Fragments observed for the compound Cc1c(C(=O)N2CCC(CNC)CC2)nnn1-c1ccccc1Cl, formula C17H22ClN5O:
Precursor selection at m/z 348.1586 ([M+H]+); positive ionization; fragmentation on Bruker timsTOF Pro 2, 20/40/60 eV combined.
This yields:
major | 98.098 152.027 192.022 194.038 348.160
moderate | 164.028 289.111 317.118
Ion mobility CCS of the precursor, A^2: 182.7
